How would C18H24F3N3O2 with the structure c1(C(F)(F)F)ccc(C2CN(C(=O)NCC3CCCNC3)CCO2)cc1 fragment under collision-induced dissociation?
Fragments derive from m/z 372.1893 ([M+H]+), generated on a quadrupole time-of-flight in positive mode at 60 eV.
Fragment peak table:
S (>30%): 96.082 [C6H10N+]; 141.103 [C7H13N2O+] | M (5-30%): 98.097 [C6H12N+] | W (<5%): 79.055; 81.071 [C6H9+]; 159.042 [C8H6F3+]; 188.069 [C9H9F3N+]; 214.084 [C11H11F3N+]
Collision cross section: 173.8
